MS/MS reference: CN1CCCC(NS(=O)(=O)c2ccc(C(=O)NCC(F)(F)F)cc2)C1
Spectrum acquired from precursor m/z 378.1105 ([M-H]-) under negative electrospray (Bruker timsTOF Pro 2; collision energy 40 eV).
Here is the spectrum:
{"peaks": [[76.0012,9],[103.9963,92],[124.0010,12],[139.9931,17],[176.0395,14],[177.0448,8],[177.0703,54],[226.1353,50],[253.1021,100],[254.1300,41],[274.1367,66],[338.0950,15],[338.1029,13],[378.1101,19]]}
